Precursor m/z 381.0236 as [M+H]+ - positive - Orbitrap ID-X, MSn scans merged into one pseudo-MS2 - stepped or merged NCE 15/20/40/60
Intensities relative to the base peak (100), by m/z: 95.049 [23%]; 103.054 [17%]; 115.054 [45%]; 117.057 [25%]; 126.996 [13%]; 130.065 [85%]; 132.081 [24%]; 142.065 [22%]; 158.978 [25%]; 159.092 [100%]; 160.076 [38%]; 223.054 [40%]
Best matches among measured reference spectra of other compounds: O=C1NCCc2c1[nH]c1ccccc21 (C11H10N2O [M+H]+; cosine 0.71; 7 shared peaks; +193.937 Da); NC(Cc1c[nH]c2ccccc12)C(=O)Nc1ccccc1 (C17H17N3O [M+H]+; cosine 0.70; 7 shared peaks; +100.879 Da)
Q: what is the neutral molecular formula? C15H13ClN4O2S2
Notable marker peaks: 130.065 = indolylmethyl (quinolinium)
Functional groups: primary amine; benzene ring; indole; imidazole; thiazole; aryl chloride
What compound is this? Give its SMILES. NCCc1cn(S(=O)(=O)c2c(Cl)nc3sccn23)c2ccccc12
